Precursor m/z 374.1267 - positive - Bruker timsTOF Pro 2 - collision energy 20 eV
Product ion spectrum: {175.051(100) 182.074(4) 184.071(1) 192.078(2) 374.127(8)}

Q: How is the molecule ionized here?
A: [M+H]+
Q: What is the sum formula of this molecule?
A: C19H20ClN3O3
Q: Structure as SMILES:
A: COc1cccc2c(C(=O)NC(C)(CO)Cc3ccc(Cl)cc3)cnn12
Q: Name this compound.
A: N-{2-[(4-chlorophenyl)methyl]-1-hydroxypropan-2-yl}-7-methoxypyrazolo[1,5-a]pyridine-3-carboxamide
